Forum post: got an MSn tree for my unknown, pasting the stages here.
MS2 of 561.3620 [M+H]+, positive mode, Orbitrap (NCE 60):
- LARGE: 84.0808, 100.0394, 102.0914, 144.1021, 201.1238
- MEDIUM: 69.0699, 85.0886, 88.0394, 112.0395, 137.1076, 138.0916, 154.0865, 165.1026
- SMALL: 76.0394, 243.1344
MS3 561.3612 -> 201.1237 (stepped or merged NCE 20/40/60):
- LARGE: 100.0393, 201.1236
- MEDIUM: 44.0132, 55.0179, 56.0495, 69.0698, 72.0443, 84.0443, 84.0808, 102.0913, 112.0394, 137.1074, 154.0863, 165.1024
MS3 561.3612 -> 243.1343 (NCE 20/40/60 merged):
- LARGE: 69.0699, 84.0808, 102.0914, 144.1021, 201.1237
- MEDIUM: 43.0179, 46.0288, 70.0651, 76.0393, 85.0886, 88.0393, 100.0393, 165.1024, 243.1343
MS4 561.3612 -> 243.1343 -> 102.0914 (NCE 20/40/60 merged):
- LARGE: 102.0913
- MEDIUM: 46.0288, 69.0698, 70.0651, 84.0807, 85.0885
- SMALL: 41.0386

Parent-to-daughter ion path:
C25H49N6O8+ -(C16H32N4O5)-> C9H17N2O3+
C25H49N6O8+ -(C14H30N4O4)-> C11H19N2O4+ -(C6H7NO3)-> C5H12NO+
{"formula": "C25H48N6O8", "class": "Carboxylic acid derivatives", "np_class": "Fatty acids; Fatty amides; N-acyl amines", "smiles": "CC(=O)N(O)CCCCCNC(=O)CCC(=O)N(O)CCCCCNC(=O)CCC(=O)N(O)CCCCCN", "name": "deferoxamine"}
